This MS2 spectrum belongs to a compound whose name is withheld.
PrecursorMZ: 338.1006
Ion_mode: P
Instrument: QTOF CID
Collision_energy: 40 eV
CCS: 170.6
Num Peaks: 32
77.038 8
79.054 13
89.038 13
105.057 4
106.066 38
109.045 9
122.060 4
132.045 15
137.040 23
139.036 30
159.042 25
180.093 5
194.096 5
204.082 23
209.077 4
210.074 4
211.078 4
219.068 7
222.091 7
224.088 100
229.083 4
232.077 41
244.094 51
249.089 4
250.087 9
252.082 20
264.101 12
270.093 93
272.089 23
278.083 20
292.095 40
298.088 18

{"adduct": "[M+H]+", "formula": "C17H14F3NO3", "smiles": "O=C(O)Cc1cccc(NC(=O)Cc2ccccc2C(F)(F)F)c1"}
